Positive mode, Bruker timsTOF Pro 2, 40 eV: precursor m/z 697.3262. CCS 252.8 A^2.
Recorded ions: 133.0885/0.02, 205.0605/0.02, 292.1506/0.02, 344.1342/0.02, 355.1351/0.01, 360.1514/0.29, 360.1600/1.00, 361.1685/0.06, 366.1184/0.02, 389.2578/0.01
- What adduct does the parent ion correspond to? [2M+Na]+
- Candidate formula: C21H23NO3
- Which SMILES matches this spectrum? CCc1cccc(CC)c1NC(=O)C1(C)Cc2ccccc2C(=O)O1
- State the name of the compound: N-(2,6-diethylphenyl)-3-methyl-1-oxo-3,4-dihydro-1H-2-benzopyran-3-carboxamide
